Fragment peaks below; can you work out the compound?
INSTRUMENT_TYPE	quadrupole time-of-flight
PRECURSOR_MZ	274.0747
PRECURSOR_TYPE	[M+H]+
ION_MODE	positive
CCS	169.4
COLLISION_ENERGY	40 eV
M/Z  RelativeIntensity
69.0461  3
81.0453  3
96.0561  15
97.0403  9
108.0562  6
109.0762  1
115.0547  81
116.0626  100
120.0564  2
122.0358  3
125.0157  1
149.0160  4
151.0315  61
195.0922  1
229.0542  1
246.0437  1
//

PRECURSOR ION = C14H13ClN3O+
FORMULA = C14H12ClN3O
SMILES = O=C(Nc1cnccn1)C1(c2cccc(Cl)c2)CC1
